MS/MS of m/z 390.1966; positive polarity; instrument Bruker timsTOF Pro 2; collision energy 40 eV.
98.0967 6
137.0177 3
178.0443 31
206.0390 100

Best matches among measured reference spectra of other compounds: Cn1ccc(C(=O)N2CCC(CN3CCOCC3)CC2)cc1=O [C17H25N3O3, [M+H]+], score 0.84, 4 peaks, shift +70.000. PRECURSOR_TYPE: [M+H]+. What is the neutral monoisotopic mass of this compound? 389.1885. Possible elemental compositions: C14H22F3N9O (-1.6 ppm), C19H27N5O2S (+2.0 ppm), C14H33FN3O4PS (-5.2 ppm); 77 CHNOPSFCl formulas within 10 ppm. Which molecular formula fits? C19H27N5O2S. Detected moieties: amide; tertiary amine; piperidine; pyrazole; thiazole. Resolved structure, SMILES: Cc1nc(-c2cnn(C)c2)sc1C(=O)NC1CCN(CC2CCOC2)CC1.
